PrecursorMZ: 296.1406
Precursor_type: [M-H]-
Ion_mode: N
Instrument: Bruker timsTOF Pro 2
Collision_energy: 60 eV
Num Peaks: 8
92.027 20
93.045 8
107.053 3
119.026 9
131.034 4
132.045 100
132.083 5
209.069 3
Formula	C17H19N3O2
Rdbe	10
Groups	methoxy, urea, benzene ring, pyridine, pyrrolidine
Smiles	c1ccncc1NC(=O)N1CCCC1c1cccc(OC)c1
